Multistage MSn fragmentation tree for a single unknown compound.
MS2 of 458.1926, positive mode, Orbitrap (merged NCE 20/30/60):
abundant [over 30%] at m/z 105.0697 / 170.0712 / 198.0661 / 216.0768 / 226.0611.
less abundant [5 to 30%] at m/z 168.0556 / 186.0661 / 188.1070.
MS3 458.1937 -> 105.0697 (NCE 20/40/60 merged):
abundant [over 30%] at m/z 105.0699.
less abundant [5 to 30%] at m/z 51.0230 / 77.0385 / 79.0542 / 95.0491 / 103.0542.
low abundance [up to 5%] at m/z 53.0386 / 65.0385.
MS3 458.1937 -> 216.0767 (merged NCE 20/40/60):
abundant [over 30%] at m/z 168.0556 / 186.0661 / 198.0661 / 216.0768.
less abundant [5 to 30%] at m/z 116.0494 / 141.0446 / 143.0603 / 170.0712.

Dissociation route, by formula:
C24H24N7O3+ -(C16H15N7O3)-> C8H9+
ADDUCT: [M+H]+
FORMULA: C24H23N7O3
SMILES: O=C(Cn1cnc2c(nnn2-c2ccccc2)c1=O)NCc1ccccc1CN1CCCC1=O
